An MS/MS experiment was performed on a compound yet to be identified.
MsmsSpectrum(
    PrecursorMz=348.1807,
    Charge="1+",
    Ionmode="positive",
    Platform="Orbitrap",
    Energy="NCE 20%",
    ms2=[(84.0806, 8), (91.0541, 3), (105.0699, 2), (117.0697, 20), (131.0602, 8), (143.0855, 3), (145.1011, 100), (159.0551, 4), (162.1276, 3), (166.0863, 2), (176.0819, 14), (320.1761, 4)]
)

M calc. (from [M+H]+): 348.1807 - 1.0073 = 347.1734 Da
There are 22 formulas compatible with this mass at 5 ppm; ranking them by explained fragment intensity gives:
C20H21N5O -3.4 ppm, 99%
C12H23ClFN9 -4.2 ppm, 92%
C15H21F4N5 +0.3 ppm, 86%
C19H25NO5 +0.4 ppm, 83%
The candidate C20H21N5O wins on explained fragment intensity; error -3.4 ppm, RDBE 13.
Main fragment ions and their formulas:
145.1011 C11H13+, loss of C9H9N5O
143.0855 C11H11+, loss of C9H11N5O
117.0697 C9H9+, loss of C11H13N5O
91.0541 C7H7+, loss of C13H15N5O; benzyl/tropylium
84.0806 C5H10N+, loss of C15H12N4O
Product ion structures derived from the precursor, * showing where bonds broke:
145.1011 *C1CC(C)(c2ccccc2)C1
143.0855 *C1CC(C)(c2ccccc2)C1
91.0541 *Cc1ccc(*)cc1
84.0806 *NC1CC(*)(C)C1
Annotation: CC1(c2ccccc2)CC(NC(=O)Cc2ccc(-n3cnnn3)cc2)C1, C20H21N5O
Note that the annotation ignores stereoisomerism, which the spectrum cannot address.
